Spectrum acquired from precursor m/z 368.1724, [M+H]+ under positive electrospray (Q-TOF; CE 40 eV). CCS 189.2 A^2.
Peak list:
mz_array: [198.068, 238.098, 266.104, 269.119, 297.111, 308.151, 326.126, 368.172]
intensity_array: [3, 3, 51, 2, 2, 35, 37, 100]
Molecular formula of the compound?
C19H21N5O3
Report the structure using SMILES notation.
CCCn1nc(-c2nnc3n2CCC(C(=O)OC)C3)c2ccccc2c1=O
Name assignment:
methyl 3-(4-oxo-3-propyl-3,4-dihydrophthalazin-1-yl)-5H,6H,7H,8H-[1,2,4]triazolo[4,3-a]pyridine-7-carboxylate
